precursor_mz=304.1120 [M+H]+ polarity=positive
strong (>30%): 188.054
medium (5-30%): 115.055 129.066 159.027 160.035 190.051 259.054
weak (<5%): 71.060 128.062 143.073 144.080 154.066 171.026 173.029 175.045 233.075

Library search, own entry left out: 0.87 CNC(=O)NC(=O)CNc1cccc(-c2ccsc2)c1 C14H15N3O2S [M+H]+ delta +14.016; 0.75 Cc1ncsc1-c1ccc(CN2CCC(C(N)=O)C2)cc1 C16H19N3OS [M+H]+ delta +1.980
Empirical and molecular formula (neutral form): C15H17N3O2S
What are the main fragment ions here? 259.054 C13H11N2O2S+, 188.054 C11H10NS+, 160.035 C10H8S+, 159.027 C10H7S+, 129.066 C5H9N2O2+
Which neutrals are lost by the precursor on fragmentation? C2H7N (dimethylamine or ethylamine) to 259.054
Translate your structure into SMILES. CCNC(=O)NC(=O)CNc1cccc(-c2ccsc2)c1
Instrument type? Bruker timsTOF Pro 2
Energy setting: 20/40/60 eV combined
CCS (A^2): 177.2
